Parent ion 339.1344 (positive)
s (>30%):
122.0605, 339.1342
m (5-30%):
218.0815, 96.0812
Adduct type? [M+H]+. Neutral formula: C19H18N2O4. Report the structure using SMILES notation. c1c(C)[nH]c(C)c1C(=O)Nc1ccc(OCC(=O)O)c2ccccc12. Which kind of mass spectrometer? Bruker timsTOF Pro 2. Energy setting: 20 eV. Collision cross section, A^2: 187.3.
